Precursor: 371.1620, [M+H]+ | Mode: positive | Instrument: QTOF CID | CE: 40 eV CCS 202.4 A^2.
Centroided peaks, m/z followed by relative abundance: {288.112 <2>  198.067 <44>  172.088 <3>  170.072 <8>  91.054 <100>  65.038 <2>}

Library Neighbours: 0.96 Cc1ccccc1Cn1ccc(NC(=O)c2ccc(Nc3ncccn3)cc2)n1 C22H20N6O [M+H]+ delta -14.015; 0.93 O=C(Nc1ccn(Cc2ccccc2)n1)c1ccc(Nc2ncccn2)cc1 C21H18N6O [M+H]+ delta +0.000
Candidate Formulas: C21H18N6O (+1.4 ppm), C15H28FO7P (-2.6 ppm), C17H23F5O3 (-5.4 ppm), C14H31N2O3PS2 (+9.1 ppm), C13H19FN8O4 (+9.2 ppm); 86 CHNOPSFCl formulas within 10 ppm
Formula: C21H18N6O
Diagnostic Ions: 91.054 = benzyl/tropylium
Smiles: O=C(Nc1cnn(Cc2ccccc2)c1)c1ccc(Nc2ncccn2)cc1
Name: N-(1-benzyl-1H-pyrazol-4-yl)-4-[(pyrimidin-2-yl)amino]benzamide
